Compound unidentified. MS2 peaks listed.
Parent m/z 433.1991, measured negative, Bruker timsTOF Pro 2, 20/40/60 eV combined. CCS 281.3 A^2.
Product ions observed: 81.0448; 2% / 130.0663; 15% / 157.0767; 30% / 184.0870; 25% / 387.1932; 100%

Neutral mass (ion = [M+HCOO]-): 433.1991 - 44.9982 = 388.2009 Da.
Taking C22H24N6O from the 78 candidates at 10 ppm (-0.7 ppm error, RDBE 14).
Top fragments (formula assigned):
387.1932 C22H23N6O-, loss of formic acid from the adduct (CH2O2)
184.0870 C11H10N3-, loss of C12H15N3O3
157.0767 C10H9N2-, loss of C13H16N4O3
130.0663 C9H8N-, loss of C14H17N5O3
Best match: O=C(NC1CCN(c2ccccn2)CC1)N1Cc2cnn(-c3ccccc3)c2C1 [C22H24N6O]
